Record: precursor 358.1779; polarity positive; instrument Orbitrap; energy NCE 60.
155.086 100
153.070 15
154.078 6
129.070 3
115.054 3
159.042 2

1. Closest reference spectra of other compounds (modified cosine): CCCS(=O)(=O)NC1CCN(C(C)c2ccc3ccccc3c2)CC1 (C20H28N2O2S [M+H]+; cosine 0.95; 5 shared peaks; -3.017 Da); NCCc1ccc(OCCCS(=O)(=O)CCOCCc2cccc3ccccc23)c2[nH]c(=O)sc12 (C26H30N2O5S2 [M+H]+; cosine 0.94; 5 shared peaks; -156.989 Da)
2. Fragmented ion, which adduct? [M+H]+
3. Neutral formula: C22H22F3N
4. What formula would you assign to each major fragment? 155.086 C12H11+; 154.078 C12H10+; 153.070 C12H9+
5. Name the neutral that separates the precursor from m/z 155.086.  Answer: C10H12F3N
6. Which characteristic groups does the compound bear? secondary amine, benzene ring, trifluoromethyl
7. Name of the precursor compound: Cinacalcet
8. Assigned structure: c1ccc2cccc(C(C)NCCCc3cccc(C(F)(F)F)c3)c2c1
